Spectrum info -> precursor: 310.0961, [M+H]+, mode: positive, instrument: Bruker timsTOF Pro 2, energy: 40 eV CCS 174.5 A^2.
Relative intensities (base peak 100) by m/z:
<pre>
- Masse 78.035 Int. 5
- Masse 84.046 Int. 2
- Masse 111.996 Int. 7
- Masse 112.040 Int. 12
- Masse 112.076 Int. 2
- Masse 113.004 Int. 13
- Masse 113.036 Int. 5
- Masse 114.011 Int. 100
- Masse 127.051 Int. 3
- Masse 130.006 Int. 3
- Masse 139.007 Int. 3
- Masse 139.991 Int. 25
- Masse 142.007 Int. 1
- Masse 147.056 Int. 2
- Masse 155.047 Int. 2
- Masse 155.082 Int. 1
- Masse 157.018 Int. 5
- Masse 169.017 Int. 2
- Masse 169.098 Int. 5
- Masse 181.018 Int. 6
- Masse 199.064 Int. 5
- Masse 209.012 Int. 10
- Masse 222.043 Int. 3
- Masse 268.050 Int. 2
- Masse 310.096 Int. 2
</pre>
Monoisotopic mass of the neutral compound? 309.0880. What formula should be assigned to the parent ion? C14H17ClN3O3+. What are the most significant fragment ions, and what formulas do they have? 139.991 C6H3ClNO+; 114.011 C5H5ClN+; 112.040 C5H6NO2+. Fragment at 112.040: C5H6NO2+. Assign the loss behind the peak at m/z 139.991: C8H14N2O2. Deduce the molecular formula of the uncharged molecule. C14H16ClN3O3. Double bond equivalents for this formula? 8. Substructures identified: amide, imide, pyridine, aryl chloride. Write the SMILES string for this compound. CCCN(C(=O)c1ccncc1Cl)C1CC(=O)N(C)C1=O.
